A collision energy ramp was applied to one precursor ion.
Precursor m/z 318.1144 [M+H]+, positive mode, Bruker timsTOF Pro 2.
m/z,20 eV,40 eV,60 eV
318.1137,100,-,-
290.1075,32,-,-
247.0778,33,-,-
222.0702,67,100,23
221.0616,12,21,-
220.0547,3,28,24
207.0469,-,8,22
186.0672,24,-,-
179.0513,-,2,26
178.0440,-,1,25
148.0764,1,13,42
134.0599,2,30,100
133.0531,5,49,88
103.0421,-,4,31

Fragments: 222.0702 C10H12N3OS+, 220.0547 C10H10N3OS+, 186.0672 C10H8N3O+, 178.0440 C8H8N3S+
Formula: C13H15N7OS
Smiles: n1nc(CSc2nnc(-c3ccc(OC)cc3)n2C)nn1C
